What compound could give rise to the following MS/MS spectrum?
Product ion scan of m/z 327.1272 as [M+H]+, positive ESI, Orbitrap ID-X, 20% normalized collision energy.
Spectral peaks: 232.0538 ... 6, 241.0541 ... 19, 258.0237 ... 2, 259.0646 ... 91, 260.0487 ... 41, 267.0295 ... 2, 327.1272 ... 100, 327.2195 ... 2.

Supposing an [M+H]+ ion, M works out to 327.1272 - 1.0073 = 326.1199 Da.
Formula: C17H18N4OS, -0.6 ppm, RDBE 11 (one of 26 candidates at 5 ppm).
Explaining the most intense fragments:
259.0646 C12H11N4OS+, loss of C5H8
241.0541 C12H9N4S+, loss of C5H10O
The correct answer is N-CYCLOPENTYL-7-METHYL-2-(THIOPHEN-2-YL)PYRAZOLO[1,5-A]PYRIMIDINE-5-CARBOXAMIDE, C17H18N4OS, SMILES Cc1cc(C(=O)NC2CCCC2)nc2cc(-c3cccs3)nn12.
